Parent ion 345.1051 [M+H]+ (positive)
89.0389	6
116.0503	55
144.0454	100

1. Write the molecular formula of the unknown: C18H14F2N2O3
2. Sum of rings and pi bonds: 12
3. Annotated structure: COC(=O)C(NC(=O)c1cccc2[nH]ccc12)c1cc(F)ccc1F
4. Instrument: Bruker timsTOF Pro 2
5. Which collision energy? 20/40/60 eV combined
6. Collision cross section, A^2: 175.8
